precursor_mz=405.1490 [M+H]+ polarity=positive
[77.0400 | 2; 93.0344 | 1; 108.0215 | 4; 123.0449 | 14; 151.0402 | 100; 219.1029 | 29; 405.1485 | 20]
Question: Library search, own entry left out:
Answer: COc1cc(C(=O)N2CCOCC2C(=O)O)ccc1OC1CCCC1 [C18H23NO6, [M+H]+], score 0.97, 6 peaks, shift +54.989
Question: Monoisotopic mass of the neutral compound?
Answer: 404.1406
Question: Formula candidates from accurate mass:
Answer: C20H24N2O5S (+2.8 ppm), C18H27ClFN2O3P (-3.6 ppm), C16H15F3N10 (-4.0 ppm), C16H20N8O3S (+9.4 ppm); 162 CHNOPSFCl formulas within 10 ppm
Question: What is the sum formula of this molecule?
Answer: C20H24N2O5S
Question: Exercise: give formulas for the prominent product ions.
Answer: 219.1029 C13H15O3+, 151.0402 C8H7O3+, 123.0449 C7H7O2+
Question: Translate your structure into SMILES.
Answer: COC(=O)Cc1csc(N(C)C(=O)c2ccc(OC3CCCC3)c(OC)c2)n1
Question: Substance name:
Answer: methyl 2-{2-[N-methyl-4-(cyclopentyloxy)-3-methoxybenzamido]-1,3-thiazol-4-yl}acetate
Question: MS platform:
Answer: Bruker timsTOF Pro 2
Question: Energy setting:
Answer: stepped 20/40/60 eV
Question: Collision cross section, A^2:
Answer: 205.7
